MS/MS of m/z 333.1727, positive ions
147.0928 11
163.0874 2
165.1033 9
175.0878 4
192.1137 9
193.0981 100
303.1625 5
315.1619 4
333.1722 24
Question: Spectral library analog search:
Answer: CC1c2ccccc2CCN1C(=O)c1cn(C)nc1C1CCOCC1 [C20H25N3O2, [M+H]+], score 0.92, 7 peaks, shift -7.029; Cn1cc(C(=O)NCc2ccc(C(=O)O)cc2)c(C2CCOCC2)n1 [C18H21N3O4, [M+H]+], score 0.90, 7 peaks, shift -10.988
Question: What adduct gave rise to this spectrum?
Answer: [M+H]+
Question: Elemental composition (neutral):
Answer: C17H21FN4O2
Question: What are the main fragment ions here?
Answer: 315.1619 C17H20FN4O+, 303.1625 C16H20FN4O+, 193.0981 C10H13N2O2+, 192.1137 C10H14N3O+
Question: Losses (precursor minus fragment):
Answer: H2O (water) to 315.1619, CH2O (formaldehyde) to 303.1625
Question: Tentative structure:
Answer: CC(NC(=O)c1cn(C)nc1C1CCOCC1)c1cncc(F)c1
Question: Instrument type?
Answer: Bruker timsTOF Pro 2
Question: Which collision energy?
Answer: 20 eV
Question: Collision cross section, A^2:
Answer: 175.0
